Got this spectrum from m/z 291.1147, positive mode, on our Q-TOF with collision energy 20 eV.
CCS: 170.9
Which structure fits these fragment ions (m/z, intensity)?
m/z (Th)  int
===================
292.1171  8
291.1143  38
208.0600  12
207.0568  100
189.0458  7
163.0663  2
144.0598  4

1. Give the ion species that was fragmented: [M+H]+
2. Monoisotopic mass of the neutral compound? 290.1067
3. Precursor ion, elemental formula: C15H16FN2O3+
4. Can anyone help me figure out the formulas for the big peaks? 207.0568 C10H8FN2O2+, 189.0458 C10H6FN2O+
5. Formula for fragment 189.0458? C10H6FN2O+
6. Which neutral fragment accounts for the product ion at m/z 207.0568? C5H8O
7. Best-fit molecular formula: C15H15FN2O3
8. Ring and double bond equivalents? 9
9. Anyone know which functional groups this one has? ester, benzene ring, pyrazole, aryl fluoride
10. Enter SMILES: O=C(OC1CCOCC1)c1c[nH]nc1-c1ccccc1F
11. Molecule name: oxan-4-yl 3-(2-fluorophenyl)-1H-pyrazole-4-carboxylate
